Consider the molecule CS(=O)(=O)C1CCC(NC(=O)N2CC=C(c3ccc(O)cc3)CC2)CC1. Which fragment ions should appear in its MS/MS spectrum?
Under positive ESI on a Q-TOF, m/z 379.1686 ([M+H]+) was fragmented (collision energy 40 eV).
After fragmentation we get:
dominant, >30%: 159.0814	145.0654	173.0609	202.0872. intermediate, 5-30%: 141.0711	178.0906	144.0576	131.0863	81.0698	133.0652	147.0817	161.0642	127.0553	174.0915	116.0621. minor, <5%: 107.0495.
CCS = 198.0
